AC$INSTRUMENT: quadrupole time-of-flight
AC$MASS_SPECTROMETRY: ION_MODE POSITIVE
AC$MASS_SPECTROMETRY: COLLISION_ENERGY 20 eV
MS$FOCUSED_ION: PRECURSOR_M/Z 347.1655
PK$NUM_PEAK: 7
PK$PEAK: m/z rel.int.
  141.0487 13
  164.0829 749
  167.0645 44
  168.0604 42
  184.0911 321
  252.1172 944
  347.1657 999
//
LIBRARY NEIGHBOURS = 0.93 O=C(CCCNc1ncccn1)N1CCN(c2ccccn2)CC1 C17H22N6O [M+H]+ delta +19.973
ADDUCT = [M+H]+
FORMULA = C16H22N6OS
PRECURSOR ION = C16H23N6OS+
FRAGMENTS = 252.1172 C12H18N3OS+, 184.0911 C8H14N3S+, 168.0604 C7H10N3S+, 167.0645 C8H11N2S+, 164.0829 C8H10N3O+
SMILES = Cc1csc(N2CCN(C(=O)CCCNc3ncccn3)CC2)n1
